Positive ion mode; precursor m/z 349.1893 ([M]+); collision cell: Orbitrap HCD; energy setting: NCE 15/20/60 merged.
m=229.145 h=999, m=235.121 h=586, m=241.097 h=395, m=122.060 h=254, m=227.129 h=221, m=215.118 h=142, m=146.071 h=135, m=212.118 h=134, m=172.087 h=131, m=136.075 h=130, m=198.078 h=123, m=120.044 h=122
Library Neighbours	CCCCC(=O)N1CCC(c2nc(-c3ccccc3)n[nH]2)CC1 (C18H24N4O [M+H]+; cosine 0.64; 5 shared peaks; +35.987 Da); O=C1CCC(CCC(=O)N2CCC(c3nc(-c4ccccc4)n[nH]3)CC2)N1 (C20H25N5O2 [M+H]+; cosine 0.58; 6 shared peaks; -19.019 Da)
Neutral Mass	349.1903
Formula	C20H23N5O
Fragments	229.145 C13H17N4+, 227.129 C13H15N4+, 122.060 C7H8NO+
Groups	amide; benzene ring; piperidine
Smiles	Cc1cc(C(=O)N2CCC(c3nc(-c4ccccc4)n[nH]3)CC2)c(C)[nH]1
